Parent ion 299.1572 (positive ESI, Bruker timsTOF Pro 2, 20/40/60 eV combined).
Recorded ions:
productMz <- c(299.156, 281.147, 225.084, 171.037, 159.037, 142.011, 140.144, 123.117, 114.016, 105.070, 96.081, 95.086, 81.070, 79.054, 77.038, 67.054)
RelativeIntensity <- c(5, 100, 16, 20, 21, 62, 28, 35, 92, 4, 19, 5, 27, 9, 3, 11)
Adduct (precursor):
[M+H]+
Chemical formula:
C15H20F2N2O2
Putative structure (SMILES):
C1CCN(C(=O)c2ncc(F)cc2F)C1(CO)CC(C)C
